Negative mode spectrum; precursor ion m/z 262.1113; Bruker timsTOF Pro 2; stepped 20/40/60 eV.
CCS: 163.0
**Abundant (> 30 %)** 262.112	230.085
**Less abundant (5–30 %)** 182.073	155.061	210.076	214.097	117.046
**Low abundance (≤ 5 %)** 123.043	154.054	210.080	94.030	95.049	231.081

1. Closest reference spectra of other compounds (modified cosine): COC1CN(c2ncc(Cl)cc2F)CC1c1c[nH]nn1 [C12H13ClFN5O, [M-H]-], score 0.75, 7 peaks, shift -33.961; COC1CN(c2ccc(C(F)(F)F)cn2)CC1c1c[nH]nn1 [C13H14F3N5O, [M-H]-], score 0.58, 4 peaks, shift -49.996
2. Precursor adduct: [M-H]-
3. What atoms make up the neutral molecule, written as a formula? C12H14FN5O
4. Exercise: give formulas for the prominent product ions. 230.085 C11H9FN5-; 210.076 C11H8N5-; 155.061 C10H7N2-; 123.043 C5H5N3O-; 117.046 C7H5N2-
5. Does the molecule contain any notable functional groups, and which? methoxy, pyridine, pyrrolidine, aryl fluoride
6. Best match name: 3-fluoro-2-[(3S,4S)-3-methoxy-4-(1H-1,2,3-triazol-4-yl)pyrrolidin-1-yl]pyridine
7. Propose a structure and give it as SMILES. COC1CN(c2ncccc2F)CC1c1c[nH]nn1
